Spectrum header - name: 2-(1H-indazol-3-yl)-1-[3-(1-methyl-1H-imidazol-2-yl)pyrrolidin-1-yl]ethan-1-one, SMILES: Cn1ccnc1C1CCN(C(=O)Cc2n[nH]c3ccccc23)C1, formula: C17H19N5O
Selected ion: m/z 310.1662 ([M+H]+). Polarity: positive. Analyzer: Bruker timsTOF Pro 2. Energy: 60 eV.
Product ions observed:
77.0394=155 [C6H5+],83.0612=130 [C4H7N2+],95.0613=324 [C5H7N2+],103.0550=23,104.0503=267 [C7H6N+],109.0768=120 [C6H9N2+],121.0768=69 [C7H9N2+],123.0923=999 [C7H11N2+],131.0611=887 [C8H7N2+],152.1190=105 [C8H14N3+],159.0557=65 [C9H7N2O+]
